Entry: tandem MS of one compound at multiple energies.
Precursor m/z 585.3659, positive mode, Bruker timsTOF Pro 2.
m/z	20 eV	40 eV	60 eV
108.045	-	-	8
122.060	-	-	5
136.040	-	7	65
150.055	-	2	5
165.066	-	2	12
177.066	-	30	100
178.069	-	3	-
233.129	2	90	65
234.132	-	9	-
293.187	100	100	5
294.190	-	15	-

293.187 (C16H25N2O3+) is most intense at low collision energy but is overtaken by 177.066 (C9H9N2O2+) at high collision energy.
adduct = [2M+H]+
fragments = 293.187 C16H25N2O3+; 233.129 C13H17N2O2+; 177.066 C9H9N2O2+; 165.066 C8H9N2O2+; 136.040 C7H6NO2+
formula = C16H24N2O3
smiles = CCCOC1CCCN(C(=O)c2ccn(C)c(=O)c2)CC1
